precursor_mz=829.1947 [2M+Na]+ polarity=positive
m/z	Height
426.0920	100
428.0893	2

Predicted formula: C19H21N3O3S2. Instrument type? Bruker timsTOF Pro 2. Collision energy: 40 eV. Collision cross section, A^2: 289.1.
